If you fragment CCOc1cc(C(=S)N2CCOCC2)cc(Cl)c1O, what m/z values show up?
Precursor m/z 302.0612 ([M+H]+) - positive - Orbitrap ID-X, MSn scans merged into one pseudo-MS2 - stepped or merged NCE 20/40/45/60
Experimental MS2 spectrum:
302.0609/46;214.9928/64;186.9614/100;168.9510/3;150.9847/4;140.9560/4;130.0320/3;122.9898/7;105.9871/4;96.9839/13;94.9949/29;86.0056/6;68.9793/16;62.0181/18;46.9948/4;44.9793/8
